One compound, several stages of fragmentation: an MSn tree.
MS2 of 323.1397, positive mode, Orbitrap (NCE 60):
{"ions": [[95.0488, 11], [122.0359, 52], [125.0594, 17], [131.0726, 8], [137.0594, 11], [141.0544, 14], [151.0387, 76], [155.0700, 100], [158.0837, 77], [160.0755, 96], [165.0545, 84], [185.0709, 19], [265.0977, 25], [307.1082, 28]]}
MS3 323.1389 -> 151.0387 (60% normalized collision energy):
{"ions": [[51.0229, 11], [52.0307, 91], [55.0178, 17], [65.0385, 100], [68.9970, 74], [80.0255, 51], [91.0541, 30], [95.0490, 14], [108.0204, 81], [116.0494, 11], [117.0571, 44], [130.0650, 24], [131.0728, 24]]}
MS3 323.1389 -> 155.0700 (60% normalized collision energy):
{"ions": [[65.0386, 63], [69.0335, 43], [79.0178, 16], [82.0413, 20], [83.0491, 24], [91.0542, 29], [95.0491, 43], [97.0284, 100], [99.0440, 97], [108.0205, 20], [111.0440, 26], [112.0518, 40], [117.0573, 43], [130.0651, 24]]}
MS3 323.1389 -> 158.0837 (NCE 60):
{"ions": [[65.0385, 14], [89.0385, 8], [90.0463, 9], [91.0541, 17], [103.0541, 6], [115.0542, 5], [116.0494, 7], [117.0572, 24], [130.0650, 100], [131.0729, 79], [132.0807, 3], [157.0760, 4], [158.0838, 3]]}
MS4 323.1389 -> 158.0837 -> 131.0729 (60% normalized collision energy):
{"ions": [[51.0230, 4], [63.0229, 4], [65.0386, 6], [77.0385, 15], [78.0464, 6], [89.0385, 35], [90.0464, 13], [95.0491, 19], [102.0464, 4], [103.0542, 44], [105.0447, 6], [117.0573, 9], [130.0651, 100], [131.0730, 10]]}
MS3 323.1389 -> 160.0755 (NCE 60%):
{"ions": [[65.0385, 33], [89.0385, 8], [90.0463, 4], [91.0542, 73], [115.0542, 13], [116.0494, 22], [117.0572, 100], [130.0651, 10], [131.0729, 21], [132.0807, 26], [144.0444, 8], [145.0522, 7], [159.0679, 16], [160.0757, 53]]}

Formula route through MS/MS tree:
C19H19N2O3+ -(C11H12N2)-> C8H7O3+
C19H19N2O3+ -(C9H9O3)-> C10H10N2+ -(CHN)-> C9H9N+
1. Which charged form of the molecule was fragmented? [M+H]+
2. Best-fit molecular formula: C19H18N2O3
3. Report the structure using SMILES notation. COc1cc(OC)cc(C(=O)Nc2cccc3nc(C)ccc23)c1
